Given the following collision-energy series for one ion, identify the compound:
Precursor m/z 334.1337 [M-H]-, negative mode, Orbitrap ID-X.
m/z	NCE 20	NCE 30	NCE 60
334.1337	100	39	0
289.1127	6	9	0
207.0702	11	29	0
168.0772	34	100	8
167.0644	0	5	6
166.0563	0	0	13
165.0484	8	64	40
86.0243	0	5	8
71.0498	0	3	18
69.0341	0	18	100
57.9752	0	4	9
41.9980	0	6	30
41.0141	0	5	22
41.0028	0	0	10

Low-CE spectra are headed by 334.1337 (C15H20N5O2S-); high-CE spectra are headed by 69.0341 (C4H5O-).
Can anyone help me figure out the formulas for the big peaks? 207.0702 C9H11N4S-, 71.0498 C4H7O-, 69.0341 C4H5O-, 41.9980 CNO-, 41.0028 C2HO-. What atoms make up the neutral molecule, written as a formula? C15H21N5O2S. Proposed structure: NC(=O)C1(O)CCN(c2nn3cc(C4CCCC4)nc3s2)CC1.
